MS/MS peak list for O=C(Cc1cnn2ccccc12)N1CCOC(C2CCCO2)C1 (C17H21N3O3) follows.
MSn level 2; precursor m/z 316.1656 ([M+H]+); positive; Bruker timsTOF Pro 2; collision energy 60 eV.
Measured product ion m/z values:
<MZ>78.0342 104.0502 131.0612 132.0453</MZ>
<RelativeIntensity>16 62 100 4</RelativeIntensity>
<assignment>"C5H4N+" "" "C8H7N2+" ""</assignment>
Ion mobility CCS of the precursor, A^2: 178.8
